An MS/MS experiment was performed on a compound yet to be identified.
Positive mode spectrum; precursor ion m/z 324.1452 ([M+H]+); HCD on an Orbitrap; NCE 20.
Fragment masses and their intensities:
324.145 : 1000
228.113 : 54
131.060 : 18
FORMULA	C17H17N5O2
SMILES	O=C(Cn1cnc2ccccc21)N1CCC(Oc2cnccn2)C1
